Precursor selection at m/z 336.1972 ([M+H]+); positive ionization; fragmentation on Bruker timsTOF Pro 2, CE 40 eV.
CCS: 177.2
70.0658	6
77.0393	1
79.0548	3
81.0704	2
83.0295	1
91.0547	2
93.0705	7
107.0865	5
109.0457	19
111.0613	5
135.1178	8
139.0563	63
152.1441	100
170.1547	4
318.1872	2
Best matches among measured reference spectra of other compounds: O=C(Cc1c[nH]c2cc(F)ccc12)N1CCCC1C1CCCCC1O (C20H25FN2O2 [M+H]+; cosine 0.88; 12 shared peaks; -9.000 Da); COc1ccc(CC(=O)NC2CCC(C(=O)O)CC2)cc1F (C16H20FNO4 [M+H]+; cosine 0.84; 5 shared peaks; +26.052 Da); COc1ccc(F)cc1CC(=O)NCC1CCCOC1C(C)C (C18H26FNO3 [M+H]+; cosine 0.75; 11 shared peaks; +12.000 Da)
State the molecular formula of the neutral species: C19H26FNO3
Major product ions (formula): 170.1547 C10H20NO+; 152.1441 C10H18N+; 139.0563 C8H8FO+; 111.0613 C7H8F+; 109.0457 C7H6F+; 70.0658 C4H8N+
SMILES: O=C(Cc1cc(F)ccc1OC)N1CCCC1C1CCCCC1O
